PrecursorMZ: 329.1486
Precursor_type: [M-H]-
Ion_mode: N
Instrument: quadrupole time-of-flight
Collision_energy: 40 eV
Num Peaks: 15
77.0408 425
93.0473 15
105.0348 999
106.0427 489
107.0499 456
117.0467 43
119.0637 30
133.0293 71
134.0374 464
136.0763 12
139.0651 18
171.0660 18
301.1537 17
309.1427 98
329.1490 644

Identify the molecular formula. C16H21F3N2O2
Structure, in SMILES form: FC(F)(F)CN1CCN(C(=O)Cc2ccc(O)cc2)C(C)(C)C1
